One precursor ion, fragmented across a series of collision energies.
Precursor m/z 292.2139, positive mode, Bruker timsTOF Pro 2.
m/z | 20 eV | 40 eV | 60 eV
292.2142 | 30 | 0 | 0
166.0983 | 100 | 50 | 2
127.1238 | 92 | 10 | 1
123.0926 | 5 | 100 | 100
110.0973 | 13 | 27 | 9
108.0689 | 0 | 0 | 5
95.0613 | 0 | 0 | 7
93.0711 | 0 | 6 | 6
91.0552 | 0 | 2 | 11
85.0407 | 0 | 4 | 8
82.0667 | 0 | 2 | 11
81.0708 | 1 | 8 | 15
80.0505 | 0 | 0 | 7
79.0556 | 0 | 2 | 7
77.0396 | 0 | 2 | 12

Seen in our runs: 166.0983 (C8H12N3O+) tops the low-energy scan, 123.0926 (C7H11N2+) tops the high-energy scan.
{"adduct": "[M+H]+", "fragments": "166.0983 C8H12N3O+, 127.1238 C7H15N2+, 123.0926 C7H11N2+, 110.0973 C7H12N+, 91.0552 C7H7+, 82.0667 C5H8N+, 81.0708 C6H9+, 77.0396 C6H5+", "formula": "C15H25N5O", "smiles": "Cc1cc(CCNC(=O)N2CC(N)C3(CCC3)C2)nn1C", "name": "8-amino-N-[2-(1,5-dimethyl-1H-pyrazol-3-yl)ethyl]-6-azaspiro[3.4]octane-6-carboxamide"}
